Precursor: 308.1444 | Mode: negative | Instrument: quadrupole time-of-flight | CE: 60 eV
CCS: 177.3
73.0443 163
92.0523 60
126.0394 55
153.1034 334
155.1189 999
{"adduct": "[M-H]-", "candidate_formulas": "C15H23N3O2S (+1.9 ppm), C14H25ClFNO3 (+3.2 ppm), C12H21F6NO (-3.4 ppm), C11H23N3O7 (-6.2 ppm), C16H24NO3P (+7.4 ppm); 27 CHNOPSFCl formulas within 10 ppm", "formula": "C15H23N3O2S", "fragments": "155.1189 C8H15N2O-, 153.1034 C8H13N2O-, 126.0394 C6H8NS-", "rdbe": "6", "name": "N-cyclohexyl-2-({[(5-methylthiophen-2-yl)methyl]carbamoyl}amino)acetamide", "smiles": "C1CCCC(NC(=O)CNC(=O)NCc2ccc(C)s2)C1"}
